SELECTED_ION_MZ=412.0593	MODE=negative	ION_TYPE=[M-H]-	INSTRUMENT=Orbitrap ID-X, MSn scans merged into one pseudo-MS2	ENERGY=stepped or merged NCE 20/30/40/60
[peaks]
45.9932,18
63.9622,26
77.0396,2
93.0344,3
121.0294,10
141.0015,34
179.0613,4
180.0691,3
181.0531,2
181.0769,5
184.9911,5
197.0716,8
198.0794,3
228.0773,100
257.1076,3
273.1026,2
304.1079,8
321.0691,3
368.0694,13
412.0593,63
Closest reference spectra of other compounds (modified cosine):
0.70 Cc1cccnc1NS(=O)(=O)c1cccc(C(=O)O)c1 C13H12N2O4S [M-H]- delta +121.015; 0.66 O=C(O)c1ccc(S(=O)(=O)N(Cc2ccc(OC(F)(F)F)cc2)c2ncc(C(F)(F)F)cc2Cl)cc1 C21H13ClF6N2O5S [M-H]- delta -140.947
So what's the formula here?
C19H15N3O6S
Which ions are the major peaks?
368.0694 C18H14N3O4S-, 228.0773 C12H10N3O2-, 197.0716 C12H9N2O-, 184.9911 C7H5O4S-, 141.0015 C6H5O2S-, 121.0294 C7H5O2-, 63.9622 O2S-, 45.9932 NO2-
2D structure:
Cc1cc([N+](=O)[O-])c(NS(=O)(=O)c2cccc(C(=O)O)c2)cc1-c1cccnc1
Record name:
Alofanib
